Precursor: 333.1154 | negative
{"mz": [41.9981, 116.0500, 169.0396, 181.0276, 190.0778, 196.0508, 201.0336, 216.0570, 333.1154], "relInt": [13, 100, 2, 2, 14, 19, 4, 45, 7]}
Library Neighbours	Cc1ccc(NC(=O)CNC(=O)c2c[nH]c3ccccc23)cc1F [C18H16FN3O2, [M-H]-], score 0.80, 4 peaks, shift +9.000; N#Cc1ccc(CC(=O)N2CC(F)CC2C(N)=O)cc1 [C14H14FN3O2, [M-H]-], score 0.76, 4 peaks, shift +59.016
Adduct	[M-H]-
Formula	C19H15FN4O
Precursor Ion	C19H14FN4O-
Fragments	196.0508 C11H6N3O-; 190.0778 C10H9FN3-; 116.0500 C8H6N-
Groups	amide, nitrile, benzene ring, imidazole, aryl fluoride
Smiles	Cc1c(C#N)cccc1C(=O)Nc1ccc(-n2ccnc2C)c(F)c1
Instrument	Orbitrap ID-X
Collision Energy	45% (normalized)
